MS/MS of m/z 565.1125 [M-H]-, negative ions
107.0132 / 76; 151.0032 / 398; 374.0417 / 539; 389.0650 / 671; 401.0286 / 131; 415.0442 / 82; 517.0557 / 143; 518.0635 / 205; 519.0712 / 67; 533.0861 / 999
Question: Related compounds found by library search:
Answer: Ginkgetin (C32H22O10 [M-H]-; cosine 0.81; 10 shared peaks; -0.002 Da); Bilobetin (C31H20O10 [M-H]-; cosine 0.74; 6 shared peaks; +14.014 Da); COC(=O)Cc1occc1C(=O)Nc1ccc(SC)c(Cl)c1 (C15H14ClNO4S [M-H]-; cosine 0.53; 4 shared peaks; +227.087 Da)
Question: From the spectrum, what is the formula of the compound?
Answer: C32H22O10
Question: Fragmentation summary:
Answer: 533.0861 C31H17O9-; 519.0712 C30H15O9-; 518.0635 C30H14O9-; 517.0557 C30H13O9-; 415.0442 C23H11O8-; 151.0032 C7H3O4-
Question: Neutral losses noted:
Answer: CH4O (methanol) to 533.0861
Question: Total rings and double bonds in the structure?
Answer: 22
Question: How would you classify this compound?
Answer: Biflavonoids and polyflavonoids
Question: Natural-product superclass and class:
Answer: Shikimates and Phenylpropanoids; Flavonoids
Question: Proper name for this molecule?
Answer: Isoginkgetin
Question: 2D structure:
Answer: COc1ccc(-c2cc(=O)c3c(O)cc(O)c(-c4cc(-c5cc(=O)c6c(O)cc(O)cc6o5)ccc4OC)c3o2)cc1
Question: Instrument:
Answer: Orbitrap ID-X
Question: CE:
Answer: 45% (normalized)
